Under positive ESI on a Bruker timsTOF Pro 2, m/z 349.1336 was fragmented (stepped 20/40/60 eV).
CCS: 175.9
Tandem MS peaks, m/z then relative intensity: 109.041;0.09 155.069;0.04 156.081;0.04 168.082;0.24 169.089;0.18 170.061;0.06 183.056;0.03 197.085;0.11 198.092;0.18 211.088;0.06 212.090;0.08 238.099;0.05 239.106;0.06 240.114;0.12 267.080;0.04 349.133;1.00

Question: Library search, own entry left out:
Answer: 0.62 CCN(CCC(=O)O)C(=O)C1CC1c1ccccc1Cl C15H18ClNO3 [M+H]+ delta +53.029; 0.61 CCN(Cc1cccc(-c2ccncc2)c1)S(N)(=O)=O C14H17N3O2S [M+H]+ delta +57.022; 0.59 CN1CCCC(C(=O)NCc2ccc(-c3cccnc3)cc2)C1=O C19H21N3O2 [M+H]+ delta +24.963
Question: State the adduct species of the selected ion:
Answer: [M+H]+
Question: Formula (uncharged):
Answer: C16H20N4O3S
Question: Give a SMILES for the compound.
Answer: CN(C)S(=O)(=O)c1ccc2c(c1)N(C(=O)c1ccnn1C)CCC2
